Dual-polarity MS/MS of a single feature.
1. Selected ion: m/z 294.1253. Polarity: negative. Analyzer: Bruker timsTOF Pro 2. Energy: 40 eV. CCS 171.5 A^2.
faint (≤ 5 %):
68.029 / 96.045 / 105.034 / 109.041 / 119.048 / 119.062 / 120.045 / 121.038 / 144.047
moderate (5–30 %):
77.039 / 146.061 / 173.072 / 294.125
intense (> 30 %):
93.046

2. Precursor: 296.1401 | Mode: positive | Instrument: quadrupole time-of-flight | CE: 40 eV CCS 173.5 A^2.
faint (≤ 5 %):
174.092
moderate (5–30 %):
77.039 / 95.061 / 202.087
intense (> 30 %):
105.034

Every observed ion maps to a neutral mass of 295.1326 from 294.1253 as [M-H]-; 295.1328 from 296.1401 as [M+H]+.
Composition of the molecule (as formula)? C17H17N3O2
For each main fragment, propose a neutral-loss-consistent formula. from the [M-H]- precursor, 173.072 C10H9N2O-; 146.061 C9H8NO-; 120.045 C7H6NO-; 93.046 C5H5N2-; 77.039 C6H5-
Q: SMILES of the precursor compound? C1CCC(C(=O)Nc2ccncc2)N1C(=O)c1ccccc1
